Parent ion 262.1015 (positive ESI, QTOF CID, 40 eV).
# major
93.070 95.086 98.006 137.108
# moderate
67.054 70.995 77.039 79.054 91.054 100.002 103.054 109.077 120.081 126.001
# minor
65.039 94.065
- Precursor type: [M+H]+
- Possible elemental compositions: C13H15N3OS (+2.5 ppm), C11H17FNO3P (+4.7 ppm), C15H16ClNO (+8.4 ppm), C14H16NO2P (+9.0 ppm); 24 CHNOPSFCl formulas within 10 ppm
- Which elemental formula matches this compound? C13H15N3OS
- Identify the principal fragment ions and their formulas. 137.108 C8H13N2+, 109.077 C6H9N2+, 98.006 C4H4NS+, 95.086 C7H11+, 93.070 C7H9+, 79.054 C6H7+, 67.054 C5H7+, 65.039 C5H5+
- What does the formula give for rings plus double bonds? 8
- Suggested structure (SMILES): c1nc(Cc2nc(C3CCCC4CC43)no2)cs1
